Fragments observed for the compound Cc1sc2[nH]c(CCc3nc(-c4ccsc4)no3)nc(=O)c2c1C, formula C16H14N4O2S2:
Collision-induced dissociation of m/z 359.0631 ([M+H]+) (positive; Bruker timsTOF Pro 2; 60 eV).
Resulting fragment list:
166.033 : 100
154.033 : 68
207.059 : 45 C10H11N2OS+
126.038 : 41
189.051 : 30
99.027 : 18
193.044 : 12 C9H9N2OS+
138.038 : 12
93.058 : 10
92.050 : 10
127.021 : 10
163.033 : 10 C8H7N2S+
97.011 : 7
164.055 : 6
85.011 : 6 C4H5S+
Ion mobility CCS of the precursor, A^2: 180.0
